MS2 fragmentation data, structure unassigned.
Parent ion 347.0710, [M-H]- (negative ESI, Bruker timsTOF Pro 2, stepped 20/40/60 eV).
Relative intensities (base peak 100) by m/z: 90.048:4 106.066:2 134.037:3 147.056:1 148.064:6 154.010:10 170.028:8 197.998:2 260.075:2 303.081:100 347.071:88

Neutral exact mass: 348.0780. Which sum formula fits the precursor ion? C16H15N2O5S-. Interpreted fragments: 303.081 C15H15N2O3S-, 170.028 C7H8NO2S-, 154.010 C7H6O2S-. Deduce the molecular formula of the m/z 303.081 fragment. C15H15N2O3S-. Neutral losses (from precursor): CO2 (carbon dioxide) to 303.081. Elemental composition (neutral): C16H16N2O5S. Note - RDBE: 10. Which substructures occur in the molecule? carboxylic acid, amide, aniline nitrogen, sulfonamide, benzene ring. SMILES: Cc1cc(S(=O)(=O)N(C)c2ccc(C(N)=O)cc2)ccc1C(=O)O. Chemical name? 4-[(4-carbamoylphenyl)(methyl)sulfamoyl]-2-methylbenzoic acid.
